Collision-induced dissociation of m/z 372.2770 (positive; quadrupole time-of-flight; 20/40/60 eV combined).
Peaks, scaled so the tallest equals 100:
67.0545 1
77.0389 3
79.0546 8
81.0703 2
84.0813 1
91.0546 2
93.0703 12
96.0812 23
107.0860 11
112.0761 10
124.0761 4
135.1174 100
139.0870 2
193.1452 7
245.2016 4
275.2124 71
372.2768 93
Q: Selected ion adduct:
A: [M+H]+
Q: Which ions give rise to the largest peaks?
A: 275.2124 C17H27N2O+; 193.1452 C10H17N4+; 135.1174 C10H15+; 112.0761 C6H10NO+; 107.0860 C8H11+; 96.0812 C6H10N+; 93.0703 C7H9+; 79.0546 C6H7+
Q: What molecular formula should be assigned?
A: C21H33N5O
Q: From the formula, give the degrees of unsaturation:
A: 8
Q: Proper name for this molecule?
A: N-(adamantan-2-yl)-2-[(2S)-2-[(3,5-dimethyl-1H-1,2,4-triazol-1-yl)methyl]pyrrolidin-1-yl]acetamide
Q: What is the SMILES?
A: Cc1nc(C)n(CC2CCCN2CC(=O)NC2C3CC4CC(C3)CC2C4)n1
